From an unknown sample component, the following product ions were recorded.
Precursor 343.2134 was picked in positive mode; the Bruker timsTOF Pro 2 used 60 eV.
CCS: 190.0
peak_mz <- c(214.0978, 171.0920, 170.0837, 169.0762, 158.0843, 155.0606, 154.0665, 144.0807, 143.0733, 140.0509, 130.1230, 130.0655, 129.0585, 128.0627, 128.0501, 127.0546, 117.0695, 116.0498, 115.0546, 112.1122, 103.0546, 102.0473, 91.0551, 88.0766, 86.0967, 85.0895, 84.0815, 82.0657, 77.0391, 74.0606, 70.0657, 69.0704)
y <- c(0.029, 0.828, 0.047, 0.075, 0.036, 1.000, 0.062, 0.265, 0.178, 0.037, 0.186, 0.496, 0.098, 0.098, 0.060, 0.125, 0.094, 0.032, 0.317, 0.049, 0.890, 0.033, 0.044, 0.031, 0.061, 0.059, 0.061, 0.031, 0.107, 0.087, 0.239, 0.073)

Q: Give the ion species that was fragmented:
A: [M+H]+
Q: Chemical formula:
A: C19H26N4O2
Q: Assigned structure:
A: CCC1(C)CN(C(=O)NCc2cccc(-c3cnn(C)c3)c2)CCO1
